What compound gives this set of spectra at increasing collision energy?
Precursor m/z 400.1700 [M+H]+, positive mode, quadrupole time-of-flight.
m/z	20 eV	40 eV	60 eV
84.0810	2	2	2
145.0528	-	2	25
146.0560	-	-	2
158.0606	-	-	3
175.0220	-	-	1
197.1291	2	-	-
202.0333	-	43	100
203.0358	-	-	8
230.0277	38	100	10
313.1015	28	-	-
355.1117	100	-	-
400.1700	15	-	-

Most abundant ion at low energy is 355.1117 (C19H19N2O3S+); at high energy it is 202.0333 (C11H8NOS+).
FRAGMENTS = 355.1117 C19H19N2O3S+, 313.1015 C17H17N2O2S+, 230.0277 C12H8NO2S+, 202.0333 C11H8NOS+
FORMULA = C21H25N3O3S
SMILES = CCNC(=O)CC1CCCCN1C(=O)c1cnc(-c2ccc3c(c2)CCO3)s1
